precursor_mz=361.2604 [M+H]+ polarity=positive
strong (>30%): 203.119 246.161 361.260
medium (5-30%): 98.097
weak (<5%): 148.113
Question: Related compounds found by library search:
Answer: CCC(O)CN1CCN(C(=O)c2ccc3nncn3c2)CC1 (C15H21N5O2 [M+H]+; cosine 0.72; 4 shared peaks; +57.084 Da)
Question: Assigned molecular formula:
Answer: C20H32N4O2
Question: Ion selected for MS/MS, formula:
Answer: C20H33N4O2+
Question: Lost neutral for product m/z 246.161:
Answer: C6H13NO
Question: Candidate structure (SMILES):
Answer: CC1CCN(c2ccc(C(=O)NCCN3CCOCC3(C)C)cn2)CC1
Question: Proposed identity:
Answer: N-[2-(3,3-dimethylmorpholin-4-yl)ethyl]-6-(4-methylpiperidin-1-yl)pyridine-3-carboxamide
Question: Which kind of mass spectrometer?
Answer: Bruker timsTOF Pro 2
Question: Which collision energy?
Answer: 20/40/60 eV combined
Question: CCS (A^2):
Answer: 197.4
